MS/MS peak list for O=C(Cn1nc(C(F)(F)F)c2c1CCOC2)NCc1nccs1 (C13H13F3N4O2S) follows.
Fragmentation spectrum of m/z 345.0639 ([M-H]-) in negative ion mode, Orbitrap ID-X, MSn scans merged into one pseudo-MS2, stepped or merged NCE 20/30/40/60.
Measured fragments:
strong (>30%): 68.9956 [CF3-] 83.9912 [C3H2NS-] 161.0330 [C6H4F3N2-] 173.0330 [C7H4F3N2-] 175.0483 [C7H6F3N2-] 191.0435 [C7H6F3N2O-] 345.0633 [C13H12F3N4O2S-]
medium (5-30%): 138.9965 [C5H3N2OS-]
